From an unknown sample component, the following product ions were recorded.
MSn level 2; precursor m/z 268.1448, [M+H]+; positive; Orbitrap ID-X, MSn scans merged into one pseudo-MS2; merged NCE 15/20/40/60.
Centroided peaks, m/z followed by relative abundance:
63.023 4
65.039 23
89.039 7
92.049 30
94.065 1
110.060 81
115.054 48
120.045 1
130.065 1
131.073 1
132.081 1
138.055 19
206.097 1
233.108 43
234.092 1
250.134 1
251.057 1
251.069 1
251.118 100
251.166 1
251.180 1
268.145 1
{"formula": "C16H17N3O", "smiles": "c1cc(C)nc(C(=O)NC2Cc3ccccc3C2N)c1"}
